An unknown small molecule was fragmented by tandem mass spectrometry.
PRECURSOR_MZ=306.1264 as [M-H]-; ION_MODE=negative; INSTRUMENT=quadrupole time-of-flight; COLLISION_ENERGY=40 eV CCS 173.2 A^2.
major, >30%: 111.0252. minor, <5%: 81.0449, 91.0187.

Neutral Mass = 307.1332
Precursor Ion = C15H17FN3O3-
Fragments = 111.0252 C6H4FO-; 91.0187 C6H3O-
Formula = C15H18FN3O3
Rdbe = 8
Groups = amide; alcohol; benzene ring; pyrazole; aryl fluoride
Smiles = Cc1cnn(CC(=O)NCC(O)COc2ccc(F)cc2)c1
